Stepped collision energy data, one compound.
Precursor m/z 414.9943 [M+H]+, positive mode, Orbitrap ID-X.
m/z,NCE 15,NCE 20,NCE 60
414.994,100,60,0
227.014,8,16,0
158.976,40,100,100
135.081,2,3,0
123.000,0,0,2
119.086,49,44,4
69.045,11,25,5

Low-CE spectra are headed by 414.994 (C18H15Cl4N2O+); high-CE spectra are headed by 158.976 (C7H5Cl2+).
Which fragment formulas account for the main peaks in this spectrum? 227.014 C10H9Cl2N2+; 158.976 C7H5Cl2+; 69.045 C3H5N2+. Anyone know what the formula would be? C18H14Cl4N2O. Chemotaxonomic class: Benzylethers. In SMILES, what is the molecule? Clc1ccc(C(Cn2ccnc2)OCc2c(Cl)cccc2Cl)c(Cl)c1. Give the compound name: Isoconazole.
